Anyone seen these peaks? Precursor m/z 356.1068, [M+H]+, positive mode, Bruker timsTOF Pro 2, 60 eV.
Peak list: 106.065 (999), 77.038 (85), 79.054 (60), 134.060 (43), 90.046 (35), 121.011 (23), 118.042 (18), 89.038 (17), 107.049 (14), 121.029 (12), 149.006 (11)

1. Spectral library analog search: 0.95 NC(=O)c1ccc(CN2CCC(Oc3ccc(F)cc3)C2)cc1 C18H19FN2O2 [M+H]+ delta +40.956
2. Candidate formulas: C18H17N3O3S (+1.3 ppm), C16H19F2N3S2 (+1.9 ppm), C20H15F2NO3 (-7.0 ppm); 93 CHNOPSFCl formulas within 10 ppm
3. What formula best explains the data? C18H17N3O3S
4. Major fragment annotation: 134.060 C8H8NO+; 106.065 C7H8N+; 90.046 C7H6+; 79.054 C6H7+; 77.038 C6H5+
5. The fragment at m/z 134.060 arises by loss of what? C10H10N2O2S
6. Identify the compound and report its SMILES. C(N)(=O)c1ccc(CSc2nnc(-c3ccccc3OCC)o2)cc1
